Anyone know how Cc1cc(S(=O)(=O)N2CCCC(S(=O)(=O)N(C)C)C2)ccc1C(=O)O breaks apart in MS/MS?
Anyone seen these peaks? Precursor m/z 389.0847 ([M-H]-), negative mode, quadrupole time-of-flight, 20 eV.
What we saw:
m/z|relative abundance
108.013|2
162.059|19
238.091|61
302.053|32
345.096|38
389.086|100
